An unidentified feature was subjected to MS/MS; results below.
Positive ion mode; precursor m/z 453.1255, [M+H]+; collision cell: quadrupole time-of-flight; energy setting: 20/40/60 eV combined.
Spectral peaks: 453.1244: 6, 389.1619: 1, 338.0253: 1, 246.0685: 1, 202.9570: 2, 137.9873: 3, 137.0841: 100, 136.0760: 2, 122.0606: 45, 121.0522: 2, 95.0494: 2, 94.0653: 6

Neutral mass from [M+H]+: 453.1255 - 1.0073 = 452.1182 Da.
Mass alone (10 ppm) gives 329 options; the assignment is C21H25ClN2O5S, error +2.1 ppm, RDBE 10.
Going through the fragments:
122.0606 C7H8NO+, loss of C14H18ClNO4S
94.0653 C6H8N+, loss of C15H18ClNO5S
Taken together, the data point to COc1ccccc1N(C)S(=O)(=O)c1ccc(Cl)c(C(=O)N2CCCC(CO)C2)c1 (C21H25ClN2O5S).
Stereo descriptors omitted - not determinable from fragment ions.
